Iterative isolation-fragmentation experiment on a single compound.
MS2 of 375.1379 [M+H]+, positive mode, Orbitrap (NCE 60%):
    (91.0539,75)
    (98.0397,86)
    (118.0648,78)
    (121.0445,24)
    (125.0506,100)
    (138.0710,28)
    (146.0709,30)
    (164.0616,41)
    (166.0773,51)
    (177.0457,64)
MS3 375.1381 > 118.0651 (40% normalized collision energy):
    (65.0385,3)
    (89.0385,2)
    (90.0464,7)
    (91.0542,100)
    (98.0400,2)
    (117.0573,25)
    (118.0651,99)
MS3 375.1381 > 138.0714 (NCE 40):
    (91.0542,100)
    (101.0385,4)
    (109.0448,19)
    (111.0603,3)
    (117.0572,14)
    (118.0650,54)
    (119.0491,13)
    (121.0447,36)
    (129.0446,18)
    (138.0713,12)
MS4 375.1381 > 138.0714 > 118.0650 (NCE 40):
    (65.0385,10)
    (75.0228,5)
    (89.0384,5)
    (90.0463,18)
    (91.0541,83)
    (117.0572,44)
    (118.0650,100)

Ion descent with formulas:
C17H17F2N6O2+ -(C9H9F2N5O2)-> C8H8N+
C17H17F2N6O2+ -(C9H8FN5O2)-> C8H9FN+ -(FH)-> C8H8N+
Neutral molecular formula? C17H16F2N6O2. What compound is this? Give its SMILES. n1nc(C)n(-c2cc(NC(=O)NCC(O)c3ccc(F)cc3)ccc2F)n1.
